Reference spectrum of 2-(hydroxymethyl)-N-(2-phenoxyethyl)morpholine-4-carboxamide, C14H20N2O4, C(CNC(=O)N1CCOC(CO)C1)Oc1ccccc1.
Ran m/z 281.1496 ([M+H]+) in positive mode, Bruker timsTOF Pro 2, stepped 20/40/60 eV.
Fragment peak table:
88.0399:5[C3H6NO2+] 100.0762:13[C5H10NO+] 113.0716:5[C5H9N2O+] 118.0868:100[C5H12NO2+] 138.0917:10[C8H12NO+] 144.0661:57[C6H10NO3+] 187.1085:93[C8H15N2O3+] 281.1501:42[C14H21N2O4+]
CCS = 166.8
